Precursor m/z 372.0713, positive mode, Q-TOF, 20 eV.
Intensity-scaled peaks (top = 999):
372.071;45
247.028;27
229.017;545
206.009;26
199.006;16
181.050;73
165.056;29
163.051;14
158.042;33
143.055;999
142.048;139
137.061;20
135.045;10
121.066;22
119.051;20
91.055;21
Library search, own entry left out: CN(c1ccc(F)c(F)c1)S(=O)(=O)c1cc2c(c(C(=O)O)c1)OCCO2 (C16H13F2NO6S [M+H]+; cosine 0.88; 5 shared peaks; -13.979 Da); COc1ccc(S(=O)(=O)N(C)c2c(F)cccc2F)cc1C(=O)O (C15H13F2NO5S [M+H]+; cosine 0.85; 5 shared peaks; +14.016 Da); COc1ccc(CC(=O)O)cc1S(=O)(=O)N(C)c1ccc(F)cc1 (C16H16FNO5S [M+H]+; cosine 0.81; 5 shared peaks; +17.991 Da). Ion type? [M+H]+. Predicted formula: C16H15F2NO5S. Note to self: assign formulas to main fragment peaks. 229.017 C9H9O5S+; 142.048 C7H6F2N+. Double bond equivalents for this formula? 9. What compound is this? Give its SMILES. C(=O)(O)Cc1ccc(OC)c(S(=O)(=O)N(C)c2ccc(F)c(F)c2)c1.
